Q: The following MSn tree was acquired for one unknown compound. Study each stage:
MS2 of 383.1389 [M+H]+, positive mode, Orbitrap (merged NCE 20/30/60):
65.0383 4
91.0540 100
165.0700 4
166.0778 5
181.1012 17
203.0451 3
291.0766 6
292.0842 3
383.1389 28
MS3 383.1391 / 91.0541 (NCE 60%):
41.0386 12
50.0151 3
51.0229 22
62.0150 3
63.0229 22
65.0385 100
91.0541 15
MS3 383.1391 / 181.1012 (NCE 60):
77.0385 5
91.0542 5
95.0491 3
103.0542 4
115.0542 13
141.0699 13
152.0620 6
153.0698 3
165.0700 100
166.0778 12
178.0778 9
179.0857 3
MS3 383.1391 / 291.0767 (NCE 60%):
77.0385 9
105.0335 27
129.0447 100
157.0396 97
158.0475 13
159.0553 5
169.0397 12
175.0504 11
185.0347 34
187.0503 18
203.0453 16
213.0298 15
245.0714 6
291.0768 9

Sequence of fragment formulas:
C24H19N2O3+, minus C17H12N2O3 gives C7H7+
C24H19N2O3+, minus C7H8 gives C17H11N2O3+
Based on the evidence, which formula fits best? C24H18N2O3. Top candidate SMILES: N#Cc1c[nH]c2cc(OCc3ccccc3)c(OCc3ccccc3)cc2c1=O. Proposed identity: 6,7-bis(benzyloxy)-4-oxo-1,4-dihydroquinoline-3-carbonitrile.
